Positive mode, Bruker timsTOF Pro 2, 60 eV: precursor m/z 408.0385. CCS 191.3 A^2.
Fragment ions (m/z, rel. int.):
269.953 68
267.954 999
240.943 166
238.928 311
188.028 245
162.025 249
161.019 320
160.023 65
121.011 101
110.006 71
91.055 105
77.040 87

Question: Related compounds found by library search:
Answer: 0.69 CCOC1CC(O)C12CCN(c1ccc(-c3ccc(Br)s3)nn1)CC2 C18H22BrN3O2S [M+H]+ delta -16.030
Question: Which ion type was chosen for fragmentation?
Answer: [M+H]+
Question: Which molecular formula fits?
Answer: C17H18BrN3O2S
Question: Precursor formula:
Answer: C17H19BrN3O2S+
Question: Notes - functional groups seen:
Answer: ester; methoxy; piperidine; thiophene; aryl bromide
Question: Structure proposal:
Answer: COC(=O)C1CC12CCN(c1ccc(-c3ccc(Br)s3)nn1)CC2
